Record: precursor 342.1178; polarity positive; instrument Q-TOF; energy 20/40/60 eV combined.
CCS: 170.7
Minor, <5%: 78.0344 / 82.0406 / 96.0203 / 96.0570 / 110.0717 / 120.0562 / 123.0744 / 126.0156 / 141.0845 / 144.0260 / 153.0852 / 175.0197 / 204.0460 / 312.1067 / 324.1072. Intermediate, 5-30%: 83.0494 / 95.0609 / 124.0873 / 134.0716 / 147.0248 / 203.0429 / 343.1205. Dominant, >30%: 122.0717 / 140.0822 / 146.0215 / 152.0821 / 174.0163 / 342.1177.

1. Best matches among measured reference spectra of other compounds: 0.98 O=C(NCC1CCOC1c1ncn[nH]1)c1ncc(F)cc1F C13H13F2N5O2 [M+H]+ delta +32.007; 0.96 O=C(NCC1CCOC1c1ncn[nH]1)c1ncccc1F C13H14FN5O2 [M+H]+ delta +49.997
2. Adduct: [M+H]+
3. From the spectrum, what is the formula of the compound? C14H14F3N5O2
4. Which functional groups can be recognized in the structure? amide, pyridine, trifluoromethyl
5. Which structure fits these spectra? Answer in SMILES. O=C(NCC1CCOC1c1ncn[nH]1)c1ncccc1C(F)(F)F
